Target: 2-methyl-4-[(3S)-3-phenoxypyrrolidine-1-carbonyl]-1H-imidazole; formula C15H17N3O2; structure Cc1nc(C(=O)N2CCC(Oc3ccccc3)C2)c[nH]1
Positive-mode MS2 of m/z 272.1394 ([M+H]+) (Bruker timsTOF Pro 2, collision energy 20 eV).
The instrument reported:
> 70.066  62 C4H8N+
> 109.040  567 C5H5N2O+
> 164.107  999 C10H14NO+
> 178.098  24 C9H12N3O+
> 272.140  894 C15H18N3O2+
